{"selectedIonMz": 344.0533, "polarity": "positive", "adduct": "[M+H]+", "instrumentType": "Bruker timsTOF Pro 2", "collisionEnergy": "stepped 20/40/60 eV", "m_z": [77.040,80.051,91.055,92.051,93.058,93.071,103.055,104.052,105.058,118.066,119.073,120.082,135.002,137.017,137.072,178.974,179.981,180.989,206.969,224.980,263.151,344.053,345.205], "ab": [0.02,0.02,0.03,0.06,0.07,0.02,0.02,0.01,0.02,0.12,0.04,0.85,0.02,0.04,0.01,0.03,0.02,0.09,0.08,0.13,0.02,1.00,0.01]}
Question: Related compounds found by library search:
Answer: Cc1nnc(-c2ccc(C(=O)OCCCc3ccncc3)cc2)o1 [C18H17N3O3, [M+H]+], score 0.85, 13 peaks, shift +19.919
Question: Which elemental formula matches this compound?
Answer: C16H13N3O2S2
Question: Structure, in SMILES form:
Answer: O=C(OCCCc1ccncc1)c1cc2c(nc3sccn32)s1
